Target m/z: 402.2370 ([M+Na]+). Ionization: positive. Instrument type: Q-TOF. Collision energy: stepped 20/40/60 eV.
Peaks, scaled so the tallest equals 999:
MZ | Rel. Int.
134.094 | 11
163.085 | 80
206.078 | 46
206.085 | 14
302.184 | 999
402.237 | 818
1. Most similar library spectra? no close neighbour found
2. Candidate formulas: C20H33N3O4 (+1.8 ppm), C19H38ClNO4 (-3.1 ppm), C18H32F3N3O2 (+8.2 ppm), C17H35ClFN5O (-9.6 ppm); 28 CHNOPSFCl formulas within 10 ppm
3. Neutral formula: C20H33N3O4
4. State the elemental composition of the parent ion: C20H33N3NaO4+
5. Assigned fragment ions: 302.184 C15H25N3NaO2+, 206.078 C9H13NNaO3+, 163.085 C7H12N2NaO+
6. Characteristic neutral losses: C5H8O2 (a Boc group, as isobutene + CO2) to 302.184
7. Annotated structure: Cc1noc(C)c1CN(C)C(=O)C1(NC(=O)OC(C)(C)C)CCC(C)CC1
